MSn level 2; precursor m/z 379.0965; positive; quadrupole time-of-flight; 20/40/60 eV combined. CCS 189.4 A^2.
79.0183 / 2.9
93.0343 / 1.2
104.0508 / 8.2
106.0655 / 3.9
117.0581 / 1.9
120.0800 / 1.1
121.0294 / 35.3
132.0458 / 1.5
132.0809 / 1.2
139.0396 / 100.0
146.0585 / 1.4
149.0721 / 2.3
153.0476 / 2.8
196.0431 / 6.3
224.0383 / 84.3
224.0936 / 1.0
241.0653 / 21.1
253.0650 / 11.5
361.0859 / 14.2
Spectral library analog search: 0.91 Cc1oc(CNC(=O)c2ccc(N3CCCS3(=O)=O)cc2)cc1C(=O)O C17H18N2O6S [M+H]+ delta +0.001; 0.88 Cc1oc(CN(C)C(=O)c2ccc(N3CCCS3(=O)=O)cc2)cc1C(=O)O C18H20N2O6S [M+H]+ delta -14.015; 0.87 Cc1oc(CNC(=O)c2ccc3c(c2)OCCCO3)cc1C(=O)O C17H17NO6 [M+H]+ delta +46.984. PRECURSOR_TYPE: [M+H]+. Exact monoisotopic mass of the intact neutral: 378.0886. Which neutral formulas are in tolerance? C17H18N2O6S (+1.8 ppm), C18H20ClN2O3P (-2.1 ppm), C18H19FN2O2S2 (+5.4 ppm); 165 CHNOPSFCl formulas within 10 ppm. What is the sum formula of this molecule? C17H18N2O6S. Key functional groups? carboxylic acid, amide, aniline nitrogen, sulfonamide, benzene ring, furan. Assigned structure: Cc1oc(CNC(=O)c2cccc(N3CCCS3(=O)=O)c2)cc1C(=O)O.
